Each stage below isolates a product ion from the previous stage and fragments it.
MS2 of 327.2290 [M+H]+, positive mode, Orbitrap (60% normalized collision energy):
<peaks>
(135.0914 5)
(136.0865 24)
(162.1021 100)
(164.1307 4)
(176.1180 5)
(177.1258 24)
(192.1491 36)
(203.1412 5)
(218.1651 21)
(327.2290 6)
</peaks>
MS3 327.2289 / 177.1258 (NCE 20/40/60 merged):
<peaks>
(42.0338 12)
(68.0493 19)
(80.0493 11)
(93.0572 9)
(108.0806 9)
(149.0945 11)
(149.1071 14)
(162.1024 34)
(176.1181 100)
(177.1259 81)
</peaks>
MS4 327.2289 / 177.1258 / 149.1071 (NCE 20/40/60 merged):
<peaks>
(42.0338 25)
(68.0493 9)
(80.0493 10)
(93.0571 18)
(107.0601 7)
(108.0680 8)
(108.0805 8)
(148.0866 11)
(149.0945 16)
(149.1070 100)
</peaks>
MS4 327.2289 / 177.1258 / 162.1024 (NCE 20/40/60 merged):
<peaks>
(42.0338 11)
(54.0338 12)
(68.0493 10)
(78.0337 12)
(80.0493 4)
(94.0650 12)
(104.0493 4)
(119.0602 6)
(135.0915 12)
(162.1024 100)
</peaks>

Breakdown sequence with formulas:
C18H27N6+, minus C8H12N3 gives C10H15N3+, minus CH2N gives C9H13N2+
C18H27N6+, minus C8H12N3 gives C10H15N3+, minus CH3 gives C9H12N3+
Formula: C18H26N6
Smiles: Cc1nc(N2CCN(c3ncncc3C)CC2)cc(C(C)(C)C)n1
